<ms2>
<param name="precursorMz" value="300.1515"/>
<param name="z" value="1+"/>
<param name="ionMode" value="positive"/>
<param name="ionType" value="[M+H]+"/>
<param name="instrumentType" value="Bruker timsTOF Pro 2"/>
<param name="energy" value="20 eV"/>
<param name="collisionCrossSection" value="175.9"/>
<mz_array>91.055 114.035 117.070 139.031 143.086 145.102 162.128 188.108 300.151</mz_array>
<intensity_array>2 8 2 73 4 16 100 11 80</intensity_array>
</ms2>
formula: C17H18FN3O
smiles: O=C(Nc1ccncc1F)N1CCC(Cc2ccccc2)C1
